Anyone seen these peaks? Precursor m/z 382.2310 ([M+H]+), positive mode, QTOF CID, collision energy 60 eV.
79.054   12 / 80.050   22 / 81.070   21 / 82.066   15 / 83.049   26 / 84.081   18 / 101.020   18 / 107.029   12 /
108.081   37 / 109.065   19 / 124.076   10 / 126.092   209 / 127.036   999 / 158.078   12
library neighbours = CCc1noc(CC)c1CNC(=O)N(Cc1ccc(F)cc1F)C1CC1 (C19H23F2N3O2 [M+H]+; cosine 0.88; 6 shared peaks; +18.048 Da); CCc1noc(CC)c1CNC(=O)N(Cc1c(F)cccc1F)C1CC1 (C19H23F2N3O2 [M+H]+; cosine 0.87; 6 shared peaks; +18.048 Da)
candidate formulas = C20H29F2N3O2 (+2.5 ppm), C14H32ClN7O3 (-4.7 ppm), C16H36N3O3PS (+5.8 ppm), C19H31N3O5 (-6.9 ppm), C26H27N3 (+8.5 ppm); 39 CHNOPSFCl formulas within 10 ppm
formula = C20H29F2N3O2
fragments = 127.036 C7H5F2+, 126.092 C7H12NO+, 108.081 C7H10N+
rdbe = 7
smiles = CC(C)CNC(=O)N1CCCC(CC(=O)N(C)Cc2c(F)cccc2F)C1
